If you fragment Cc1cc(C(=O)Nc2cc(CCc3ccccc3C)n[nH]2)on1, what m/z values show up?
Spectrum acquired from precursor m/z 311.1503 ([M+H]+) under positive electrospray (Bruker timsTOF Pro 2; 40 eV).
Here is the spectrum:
82.030 [100.0] | 84.045 [19.1] | 91.055 [8.1] | 105.070 [30.7] | 110.072 [8.2] | 119.086 [20.2] | 120.056 [10.1] | 121.063 [6.1] | 136.051 [52.3] | 160.051 [10.6] | 202.134 [10.2] | 212.119 [6.6] | 226.134 [11.9] | 228.114 [13.5] | 252.114 [29.3] | 293.141 [15.4]
CCS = 177.7
